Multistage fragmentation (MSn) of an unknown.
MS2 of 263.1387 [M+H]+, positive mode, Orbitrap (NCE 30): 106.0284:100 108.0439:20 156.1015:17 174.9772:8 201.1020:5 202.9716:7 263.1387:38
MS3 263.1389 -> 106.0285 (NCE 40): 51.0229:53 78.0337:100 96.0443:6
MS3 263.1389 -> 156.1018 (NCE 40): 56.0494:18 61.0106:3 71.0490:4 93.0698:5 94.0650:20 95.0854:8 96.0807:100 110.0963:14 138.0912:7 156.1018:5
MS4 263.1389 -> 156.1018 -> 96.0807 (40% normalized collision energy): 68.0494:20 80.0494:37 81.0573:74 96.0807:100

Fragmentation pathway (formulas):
C14H19N2O3+ -(C8H15NO2)-> C6H4NO+
C14H19N2O3+ -(C6H5NO)-> C8H14NO2+ -(C2H4O2)-> C6H10N+
1. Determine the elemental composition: C14H18N2O3
2. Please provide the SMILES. O=C(O)CCC1CCCN(C(=O)c2cccnc2)C1
